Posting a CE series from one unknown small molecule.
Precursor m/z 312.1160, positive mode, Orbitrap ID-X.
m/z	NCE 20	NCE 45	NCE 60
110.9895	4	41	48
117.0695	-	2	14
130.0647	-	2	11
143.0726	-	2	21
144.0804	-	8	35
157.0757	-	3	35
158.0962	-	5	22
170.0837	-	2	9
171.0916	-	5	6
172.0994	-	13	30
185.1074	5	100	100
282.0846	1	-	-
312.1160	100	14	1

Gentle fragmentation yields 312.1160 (C17H18N3OS+) as the main ion, while stronger fragmentation makes 185.1074 (C12H13N2+) the main ion.
Adduct: [M+H]+
Fragments: 185.1074 C12H13N2+; 172.0994 C11H12N2+; 157.0757 C10H9N2+; 130.0647 C9H8N+; 110.9895 C5H3OS+
Formula: C17H17N3OS
Smiles: Cn1nccc1-c1ccc(CCNC(=O)c2ccsc2)cc1
